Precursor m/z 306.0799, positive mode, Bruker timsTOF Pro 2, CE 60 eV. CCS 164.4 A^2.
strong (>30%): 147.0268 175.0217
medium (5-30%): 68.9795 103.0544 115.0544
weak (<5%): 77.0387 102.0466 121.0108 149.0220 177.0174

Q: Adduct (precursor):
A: [M+H]+
Q: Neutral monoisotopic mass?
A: 305.0722
Q: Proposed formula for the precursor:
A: C15H16NO4S+
Q: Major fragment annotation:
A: 175.0217 C10H7OS+, 147.0268 C9H7S+, 77.0387 C6H5+
Q: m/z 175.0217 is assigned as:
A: C10H7OS+
Q: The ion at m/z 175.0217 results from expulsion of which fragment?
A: C5H9NO3
Q: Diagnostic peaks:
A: 77.0387 = phenyl
Q: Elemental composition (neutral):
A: C15H15NO4S
Q: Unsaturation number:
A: 9
Q: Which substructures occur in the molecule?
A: carboxylic acid; amide; benzene ring; morpholine; thiophene
Q: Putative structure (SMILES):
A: Cc1c(C(=O)N2CCOC(C(=O)O)C2)sc2ccccc12
